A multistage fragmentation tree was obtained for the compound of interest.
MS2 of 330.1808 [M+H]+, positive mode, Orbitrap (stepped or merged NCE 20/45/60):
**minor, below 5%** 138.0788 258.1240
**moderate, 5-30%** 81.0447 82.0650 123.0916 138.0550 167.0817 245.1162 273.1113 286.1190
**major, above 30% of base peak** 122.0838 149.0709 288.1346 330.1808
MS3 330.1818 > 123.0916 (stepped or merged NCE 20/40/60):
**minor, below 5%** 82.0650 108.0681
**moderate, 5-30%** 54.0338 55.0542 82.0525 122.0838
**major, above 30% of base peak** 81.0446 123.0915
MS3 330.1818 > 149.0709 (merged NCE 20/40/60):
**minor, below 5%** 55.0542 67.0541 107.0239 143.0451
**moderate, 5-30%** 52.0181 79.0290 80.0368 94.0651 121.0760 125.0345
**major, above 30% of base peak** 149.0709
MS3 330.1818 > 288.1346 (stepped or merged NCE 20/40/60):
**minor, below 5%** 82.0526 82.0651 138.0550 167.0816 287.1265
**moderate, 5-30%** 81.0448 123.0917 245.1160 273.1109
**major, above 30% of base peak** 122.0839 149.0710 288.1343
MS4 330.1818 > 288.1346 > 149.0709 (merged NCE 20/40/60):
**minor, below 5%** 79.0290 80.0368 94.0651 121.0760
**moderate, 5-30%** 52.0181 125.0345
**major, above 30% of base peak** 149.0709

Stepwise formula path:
C18H24N3O3+ -(C11H13NO3)-> C7H11N2+
C18H24N3O3+ -(C10H15NO2)-> C8H9N2O+
C18H24N3O3+ -(C3H6)-> C15H18N3O3+ -(C7H9NO2)-> C8H9N2O+
{"formula": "C18H23N3O3", "smiles": "COc1ccc(NC(=O)c2cnc3n2CCCC3)cc1OC(C)C"}
